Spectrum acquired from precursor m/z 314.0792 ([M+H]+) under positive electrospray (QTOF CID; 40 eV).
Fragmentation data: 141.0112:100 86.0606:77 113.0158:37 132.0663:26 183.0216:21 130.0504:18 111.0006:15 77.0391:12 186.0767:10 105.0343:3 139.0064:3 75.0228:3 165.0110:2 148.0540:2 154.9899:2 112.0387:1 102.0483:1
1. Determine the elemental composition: C14H16ClNO5
2. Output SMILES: O=C(O)C1COCCN1C(=O)CCOc1ccccc1Cl
